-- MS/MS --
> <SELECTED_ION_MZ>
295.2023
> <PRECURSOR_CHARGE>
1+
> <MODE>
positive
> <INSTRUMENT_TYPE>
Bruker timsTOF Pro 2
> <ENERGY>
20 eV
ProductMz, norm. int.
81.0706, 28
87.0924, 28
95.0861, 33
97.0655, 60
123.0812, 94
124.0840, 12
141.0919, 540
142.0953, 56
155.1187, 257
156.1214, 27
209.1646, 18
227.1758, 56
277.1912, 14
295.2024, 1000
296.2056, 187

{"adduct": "[M+H]+", "candidate_formulas": "C16H26N2O3 (+2.3 ppm), C11H27ClN6O (+5.2 ppm), C13H30N2O3S (-9.1 ppm); 13 CHNOPSFCl formulas within 10 ppm", "formula": "C16H26N2O3", "precursor_ion": "C16H27N2O3+", "fragments": "227.1758 C12H23N2O2+; 155.1187 C8H15N2O+; 141.0919 C8H13O2+; 123.0812 C8H11O+; 97.0655 C6H9O+", "smiles": "O=C(CCC1CCCCO1)N1CCN(C(=O)C2CC2)CC1"}
